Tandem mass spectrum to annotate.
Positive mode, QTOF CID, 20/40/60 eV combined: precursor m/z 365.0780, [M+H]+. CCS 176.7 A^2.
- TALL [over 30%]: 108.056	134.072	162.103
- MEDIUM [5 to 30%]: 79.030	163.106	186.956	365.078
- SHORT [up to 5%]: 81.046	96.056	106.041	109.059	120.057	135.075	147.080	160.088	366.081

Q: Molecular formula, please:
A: C16H18BrFN4
Q: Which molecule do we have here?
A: N-[(4-bromo-2-fluorophenyl)methyl]-1-(pyrimidin-2-yl)piperidin-4-amine
Q: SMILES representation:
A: c1cc(Br)cc(F)c1CNC1CCN(c2ncccn2)CC1
